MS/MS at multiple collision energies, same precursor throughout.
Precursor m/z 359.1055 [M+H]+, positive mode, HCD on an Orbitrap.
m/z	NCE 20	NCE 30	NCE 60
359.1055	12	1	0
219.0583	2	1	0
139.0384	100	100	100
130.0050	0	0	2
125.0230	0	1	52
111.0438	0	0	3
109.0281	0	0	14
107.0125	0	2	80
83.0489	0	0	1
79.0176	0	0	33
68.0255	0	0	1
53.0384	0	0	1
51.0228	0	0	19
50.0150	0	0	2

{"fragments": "139.0384 C7H7O3+; 125.0230 C6H5O3+; 109.0281 C6H5O2+; 107.0125 C6H3O2+; 79.0176 C5H3O+; 51.0228 C4H3+", "formula": "C18H18N2O4S", "smiles": "COC(=O)c1coc(Cn2cnc3sc4c(c3c2=O)CCC(C)C4)c1"}
